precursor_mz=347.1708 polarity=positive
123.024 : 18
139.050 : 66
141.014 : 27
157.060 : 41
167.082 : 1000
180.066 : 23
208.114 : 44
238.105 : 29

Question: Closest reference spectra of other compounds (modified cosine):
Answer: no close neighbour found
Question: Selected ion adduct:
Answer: [M+H]+
Question: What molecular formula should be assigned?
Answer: C17H22N4O4
Question: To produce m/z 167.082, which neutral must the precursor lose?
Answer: C9H12N2O2
Question: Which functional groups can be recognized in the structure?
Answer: amide; piperazine; furan; pyrazole
Question: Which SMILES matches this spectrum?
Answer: CCOc1nn(CC)cc1C(=O)N1CCN(C(=O)c2ccco2)CC1
Question: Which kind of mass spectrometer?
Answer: Orbitrap ID-X
Question: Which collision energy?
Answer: 30% (normalized)
